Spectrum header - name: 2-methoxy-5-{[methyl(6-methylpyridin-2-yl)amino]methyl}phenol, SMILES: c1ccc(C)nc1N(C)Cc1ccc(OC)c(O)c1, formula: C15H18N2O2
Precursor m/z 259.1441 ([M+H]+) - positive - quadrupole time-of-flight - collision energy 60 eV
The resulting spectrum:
m/z,INTENSITY,label
65.0389,53,C5H5+
66.0464,126,C5H6+
77.0387,59,C6H5+
79.0542,22,C6H7+
91.0544,20,C7H7+
92.0496,33,C6H6N+
94.0415,1000,C6H6O+
122.0367,414,C7H6O2+
137.0602,187,C8H9O2+
Ion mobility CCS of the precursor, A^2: 156.2
